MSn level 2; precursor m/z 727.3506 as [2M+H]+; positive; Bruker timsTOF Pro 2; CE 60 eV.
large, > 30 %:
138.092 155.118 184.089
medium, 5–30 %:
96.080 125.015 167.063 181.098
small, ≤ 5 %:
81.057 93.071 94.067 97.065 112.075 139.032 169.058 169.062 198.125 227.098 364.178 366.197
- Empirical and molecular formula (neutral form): C19H26ClN3O2
- Label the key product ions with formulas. 184.089 C10H15ClN+, 155.118 C8H15N2O+, 138.092 C8H12NO+
- Please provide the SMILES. Cc1noc(C)c1CC(C)NC(=O)NCC(C)(C)c1cccc(Cl)c1
